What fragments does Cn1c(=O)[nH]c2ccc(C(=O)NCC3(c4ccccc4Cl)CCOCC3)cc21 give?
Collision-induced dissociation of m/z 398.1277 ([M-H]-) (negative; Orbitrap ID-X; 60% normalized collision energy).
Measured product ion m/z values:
# LARGE [30-100%]
202.063 [C10H8N3O2-]
# MEDIUM [5-30%]
160.065, 149.036, 147.057 [C8H7N2O-], 146.049
# SMALL [0-5%]
187.039, 174.044, 172.052 [C9H6N3O-], 162.044, 135.020, 132.033
